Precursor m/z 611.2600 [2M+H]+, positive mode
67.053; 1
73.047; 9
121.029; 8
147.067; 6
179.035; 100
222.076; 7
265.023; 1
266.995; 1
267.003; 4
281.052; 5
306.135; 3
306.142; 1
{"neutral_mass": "305.1263", "formula": "C16H19NO5", "smiles": "O=C(O)COc1ccc(C(=O)N2CCOCC3(CC3)C2)cc1", "instrument": "Bruker timsTOF Pro 2", "collision_energy": "60 eV", "ccs": "233.3"}
